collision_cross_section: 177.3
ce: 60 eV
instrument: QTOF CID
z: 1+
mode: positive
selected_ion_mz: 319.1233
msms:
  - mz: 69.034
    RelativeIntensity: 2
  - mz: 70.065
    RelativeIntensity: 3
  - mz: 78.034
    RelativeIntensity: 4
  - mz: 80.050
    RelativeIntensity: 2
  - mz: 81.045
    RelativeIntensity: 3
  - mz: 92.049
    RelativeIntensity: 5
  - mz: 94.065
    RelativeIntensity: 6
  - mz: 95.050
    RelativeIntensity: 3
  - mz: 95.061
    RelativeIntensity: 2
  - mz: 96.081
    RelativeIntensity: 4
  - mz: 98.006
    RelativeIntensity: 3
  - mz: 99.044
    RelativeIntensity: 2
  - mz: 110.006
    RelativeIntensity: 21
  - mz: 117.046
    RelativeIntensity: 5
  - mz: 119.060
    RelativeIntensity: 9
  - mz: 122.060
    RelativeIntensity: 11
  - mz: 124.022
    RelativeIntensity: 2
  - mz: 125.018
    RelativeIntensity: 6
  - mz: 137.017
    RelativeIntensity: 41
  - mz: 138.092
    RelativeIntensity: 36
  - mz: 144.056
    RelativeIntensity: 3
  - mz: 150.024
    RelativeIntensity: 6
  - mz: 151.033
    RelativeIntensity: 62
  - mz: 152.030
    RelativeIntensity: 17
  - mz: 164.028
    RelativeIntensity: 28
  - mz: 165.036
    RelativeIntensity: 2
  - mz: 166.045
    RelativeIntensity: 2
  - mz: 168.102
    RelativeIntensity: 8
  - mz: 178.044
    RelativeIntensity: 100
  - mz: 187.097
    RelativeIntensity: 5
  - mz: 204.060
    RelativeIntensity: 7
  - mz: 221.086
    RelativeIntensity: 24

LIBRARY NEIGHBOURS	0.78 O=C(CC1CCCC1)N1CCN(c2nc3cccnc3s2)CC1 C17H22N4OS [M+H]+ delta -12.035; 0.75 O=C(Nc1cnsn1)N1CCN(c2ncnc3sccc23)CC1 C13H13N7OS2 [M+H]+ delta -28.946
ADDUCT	[M+H]+
FORMULA	C15H18N4O2S
FRAGMENTS	178.044 C8H8N3S+, 138.092 C8H12NO+, 137.017 C6H5N2S+
SMILES	O=C(C1CCOC1)N1CCN(c2nc3cccnc3s2)CC1
